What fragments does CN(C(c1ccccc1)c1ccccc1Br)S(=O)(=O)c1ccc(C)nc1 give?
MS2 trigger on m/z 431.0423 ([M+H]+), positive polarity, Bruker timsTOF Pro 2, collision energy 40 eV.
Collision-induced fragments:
166.078 100% <C13H10+>
244.997 75% <C13H10Br+>
185.039 70%
93.058 48% <C6H7N+>
274.023 25% <C14H13BrN+>
165.070 24% <C13H9+>
158.027 10% <C6H8NO2S+>
121.077 7%
122.084 6%
194.097 4% <C14H12N+>
